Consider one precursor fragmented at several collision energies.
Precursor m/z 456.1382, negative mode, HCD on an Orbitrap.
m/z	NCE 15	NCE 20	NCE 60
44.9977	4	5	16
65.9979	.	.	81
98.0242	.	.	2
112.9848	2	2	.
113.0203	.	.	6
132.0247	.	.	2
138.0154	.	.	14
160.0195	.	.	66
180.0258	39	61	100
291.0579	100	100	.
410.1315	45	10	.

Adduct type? [M+HCOO]-. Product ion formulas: 410.1315 C22H18F2N3O3-, 65.9979 C3NO-. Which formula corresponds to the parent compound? C22H19F2N3O3. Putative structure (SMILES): Cc1ccc(N2CC(C(=O)NCc3cc(-c4ccc(F)cc4F)on3)CC2=O)cc1.
